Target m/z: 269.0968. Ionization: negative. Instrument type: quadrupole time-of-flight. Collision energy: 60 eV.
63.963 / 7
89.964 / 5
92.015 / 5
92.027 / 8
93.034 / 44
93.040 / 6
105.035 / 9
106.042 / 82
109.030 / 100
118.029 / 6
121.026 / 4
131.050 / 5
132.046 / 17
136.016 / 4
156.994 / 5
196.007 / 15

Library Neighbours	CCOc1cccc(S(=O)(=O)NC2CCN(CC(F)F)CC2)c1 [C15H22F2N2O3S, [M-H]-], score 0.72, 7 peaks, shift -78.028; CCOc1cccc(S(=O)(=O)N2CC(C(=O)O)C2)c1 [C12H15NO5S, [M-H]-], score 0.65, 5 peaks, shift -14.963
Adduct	[M-H]-
Formula	C12H18N2O3S
Rdbe	5
Smiles	S(=O)(=O)(NC1CC(N)C1)c1cccc(OCC)c1
